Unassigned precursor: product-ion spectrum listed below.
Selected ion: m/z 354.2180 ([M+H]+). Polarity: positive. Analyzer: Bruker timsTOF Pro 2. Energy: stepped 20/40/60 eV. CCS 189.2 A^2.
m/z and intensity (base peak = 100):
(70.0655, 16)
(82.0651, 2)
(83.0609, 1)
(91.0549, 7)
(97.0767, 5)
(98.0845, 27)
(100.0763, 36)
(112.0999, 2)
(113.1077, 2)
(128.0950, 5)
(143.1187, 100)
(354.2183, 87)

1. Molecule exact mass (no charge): 353.2103
2. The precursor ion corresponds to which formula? C21H28N3O2+
3. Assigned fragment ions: 143.1187 C7H15N2O+; 128.0950 C6H12N2O+; 100.0763 C5H10NO+; 98.0845 C5H10N2+; 97.0767 C5H9N2+; 91.0549 C7H7+; 70.0655 C4H8N+
4. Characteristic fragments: 91.0549 = benzyl/tropylium
5. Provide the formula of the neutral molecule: C21H27N3O2
6. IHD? 10
7. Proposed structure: O=C(CN1CCN(CCO)CC1)N(Cc1ccccc1)c1ccccc1
